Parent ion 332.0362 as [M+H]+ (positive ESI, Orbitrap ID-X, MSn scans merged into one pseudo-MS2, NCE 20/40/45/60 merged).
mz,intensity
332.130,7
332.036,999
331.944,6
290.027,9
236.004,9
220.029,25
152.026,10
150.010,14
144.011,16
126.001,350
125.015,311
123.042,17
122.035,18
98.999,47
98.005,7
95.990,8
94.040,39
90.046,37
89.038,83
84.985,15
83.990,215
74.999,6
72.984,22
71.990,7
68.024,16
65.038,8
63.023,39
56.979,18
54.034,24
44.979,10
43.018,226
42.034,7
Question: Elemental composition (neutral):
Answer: C14H10ClN5OS
Question: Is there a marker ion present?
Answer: 125.015 = chlorobenzyl
Question: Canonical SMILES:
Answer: Cc1cc(-c2nn3c(Cc4ccc(Cl)cc4)nnc3s2)no1
